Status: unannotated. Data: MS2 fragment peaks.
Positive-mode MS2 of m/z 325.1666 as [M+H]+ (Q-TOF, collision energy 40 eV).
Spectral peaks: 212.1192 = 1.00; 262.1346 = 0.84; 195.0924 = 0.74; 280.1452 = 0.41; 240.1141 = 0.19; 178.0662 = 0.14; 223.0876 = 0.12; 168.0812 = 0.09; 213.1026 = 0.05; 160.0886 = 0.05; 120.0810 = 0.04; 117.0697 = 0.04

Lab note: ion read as [M+H]+, so M = 325.1666 - 1.0073 = 324.1593 Da.
Got 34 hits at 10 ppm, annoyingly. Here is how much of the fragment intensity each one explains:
C9H22FN8O2P +1.8 ppm, 99%
C18H20N4O2 +2.2 ppm, 100%
C10H24N6O4S +4.2 ppm, 96%
C11H17FN10O +6.9 ppm, 66%
C13H18F2N8 -9.0 ppm, 54%
With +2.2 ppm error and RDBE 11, C18H20N4O2 fits the fragments better than the alternatives.
Fragments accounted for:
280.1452 C17H18N3O+, loss of formamide (or NH3 + CO) (CH3NO)
262.1346 C17H16N3+, loss of CH5NO2
240.1141 C14H14N3O+, loss of C4H7NO
212.1192 C13H14N3+, loss of C5H7NO2
195.0924 C13H11N2+, loss of C5H10N2O2
Give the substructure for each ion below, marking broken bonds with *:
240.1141 *c1ccc(NC(=O)C(N)c2ccccc2C)cn1
Spectrum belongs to N-{5-[2-amino-2-(2-methylphenyl)acetamido]pyridin-2-yl}cyclopropanecarboxamide (C18H20N4O2); structure given as Cc1ccccc1C(N)C(=O)Nc1ccc(NC(=O)C2CC2)nc1.
